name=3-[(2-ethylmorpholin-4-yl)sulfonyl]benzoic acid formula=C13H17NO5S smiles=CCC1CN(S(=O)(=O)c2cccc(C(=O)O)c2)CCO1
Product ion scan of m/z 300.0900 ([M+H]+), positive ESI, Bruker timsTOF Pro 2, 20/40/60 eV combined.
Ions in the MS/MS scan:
# high
84.0808 [C5H10N+], 115.0993 [C6H13NO+], 121.0288 [C7H5O2+], 228.0331 [C9H10NO4S+], 258.0437 [C10H12NO5S+]
# mid
100.0758 [C5H10NO+], 246.0433 [C9H12NO5S+], 300.0912 [C13H18NO5S+]
Collision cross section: 164.7
